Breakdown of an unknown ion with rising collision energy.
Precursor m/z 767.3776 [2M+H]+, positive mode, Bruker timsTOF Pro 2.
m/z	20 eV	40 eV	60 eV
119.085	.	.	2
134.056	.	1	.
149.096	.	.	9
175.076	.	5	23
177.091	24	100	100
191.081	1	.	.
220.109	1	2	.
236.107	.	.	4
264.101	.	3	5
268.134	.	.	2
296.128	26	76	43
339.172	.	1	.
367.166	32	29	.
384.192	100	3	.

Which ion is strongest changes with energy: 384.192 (C21H26N3O4+) at the low end, 177.091 (C11H13O2+) at the high end.
{"formula": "C21H25N3O4", "smiles": "COc1cc(CNc2cccc(C(=O)N(C)CC(N)=O)c2)c2c(c1)CC(C)O2"}
